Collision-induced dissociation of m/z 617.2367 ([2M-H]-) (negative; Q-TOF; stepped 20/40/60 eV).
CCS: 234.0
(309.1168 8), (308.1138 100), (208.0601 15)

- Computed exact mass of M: 309.1212
- Formula: C15H19NO6
- Which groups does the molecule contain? carboxylic acid, amide, methoxy, benzene ring
- Structural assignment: COc1cc(C(=O)NCC(C)(C)C(=O)O)cc2c1OCCO2
